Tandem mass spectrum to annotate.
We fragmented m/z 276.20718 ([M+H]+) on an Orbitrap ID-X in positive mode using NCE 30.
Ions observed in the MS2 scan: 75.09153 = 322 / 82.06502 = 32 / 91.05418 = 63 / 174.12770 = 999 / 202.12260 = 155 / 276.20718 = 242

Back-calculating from [M+H]+, 276.20718 - 1.0073 yields a neutral mass of 275.1999 Da.
Note: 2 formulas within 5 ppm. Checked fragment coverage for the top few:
C16H25N3O +0.5 ppm, 100%
C13H26FN3O2 -3.6 ppm, 23%
Note: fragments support C16H25N3O best. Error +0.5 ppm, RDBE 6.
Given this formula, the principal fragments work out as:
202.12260 C13H16NO+, loss of C3H10N2
174.12770 C12H16N+, loss of C4H10N2O
91.05418 C7H7+, loss of C9H19N3O; benzyl/tropylium
82.06502 C5H8N+, loss of C11H18N2O
75.09153 C3H11N2+, loss of C13H15NO
Portions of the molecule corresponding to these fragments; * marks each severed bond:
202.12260 *C(=O)C1(Cc2ccccc2)CCCNC1
174.12770 *C1(Cc2ccccc2)CCCNC1
91.05418 *Cc1ccccc1
82.06502 *C1(*)CCCNC1
Formula C16H25N3O - structure CN(C)N(C)C(=O)C1(Cc2ccccc2)CCCNC1.
